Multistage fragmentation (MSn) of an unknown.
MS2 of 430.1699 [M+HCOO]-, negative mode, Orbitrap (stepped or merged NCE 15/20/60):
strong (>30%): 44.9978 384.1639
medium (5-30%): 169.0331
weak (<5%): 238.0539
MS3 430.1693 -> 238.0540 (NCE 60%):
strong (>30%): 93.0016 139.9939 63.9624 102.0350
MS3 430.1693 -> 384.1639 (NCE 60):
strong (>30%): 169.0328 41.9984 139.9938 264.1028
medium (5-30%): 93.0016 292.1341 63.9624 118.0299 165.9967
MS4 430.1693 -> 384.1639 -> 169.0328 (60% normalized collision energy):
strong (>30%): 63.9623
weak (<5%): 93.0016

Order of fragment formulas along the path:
C23H28NO5S- -(C12H16O2)-> C11H12NO3S-
C23H28NO5S- -(CH2O2)-> C22H26NO3S- -(C14H17NO)-> C8H9O2S-
Predicted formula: C22H27NO3S
Elucidated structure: CCS(=O)(=O)c1ccc(C(C)NC(=O)C2(c3cccc(C)c3)CCC2)cc1
